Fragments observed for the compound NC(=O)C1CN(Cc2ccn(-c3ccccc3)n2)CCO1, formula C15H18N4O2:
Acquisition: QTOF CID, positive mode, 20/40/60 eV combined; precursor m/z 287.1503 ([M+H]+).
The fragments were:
+++ [over 30%]: 157.0769 [C10H9N2+]
++ [5 to 30%]: 77.0391 [C6H5+] 116.0498 117.0576 130.0654 287.1506 [C15H19N4O2+]
+ [up to 5%]: 103.0547 156.0683 [C10H8N2+]
